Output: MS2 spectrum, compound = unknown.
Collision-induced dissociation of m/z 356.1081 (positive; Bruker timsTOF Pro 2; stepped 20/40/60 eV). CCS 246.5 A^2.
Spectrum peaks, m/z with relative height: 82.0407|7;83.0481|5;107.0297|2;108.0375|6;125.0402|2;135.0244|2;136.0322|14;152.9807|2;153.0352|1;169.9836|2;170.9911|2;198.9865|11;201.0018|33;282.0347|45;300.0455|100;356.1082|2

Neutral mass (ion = [M+H]+): 356.1081 - 1.0073 = 355.1008 Da.
Accurate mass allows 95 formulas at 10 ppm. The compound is C15H18FN3O4S (+1.7 ppm, 8 rings plus double bonds).
Subformula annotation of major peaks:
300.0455 C11H11FN3O4S+, loss of butene (C4H8)
282.0347 C11H9FN3O3S+, loss of C4H10O
201.0018 C8H6FO3S+, loss of C7H13N3O
198.9865 C8H4FO3S+, loss of C7H15N3O
108.0375 C7H5F+, loss of C8H14N3O4S
Output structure Cc1c(F)cc(C(=O)O)cc1S(=O)(=O)Nc1cnn(C(C)(C)C)c1, formula C15H18FN3O4S.
